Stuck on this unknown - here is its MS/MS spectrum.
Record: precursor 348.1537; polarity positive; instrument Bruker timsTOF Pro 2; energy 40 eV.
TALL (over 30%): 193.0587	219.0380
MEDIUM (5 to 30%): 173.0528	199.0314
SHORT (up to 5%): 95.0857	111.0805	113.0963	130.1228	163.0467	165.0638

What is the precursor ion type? [M+H]+
Molecular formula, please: C15H20F3N3O3
Tentative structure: O=C(NCCC1CCCCO1)Nc1cccn(CC(F)(F)F)c1=O
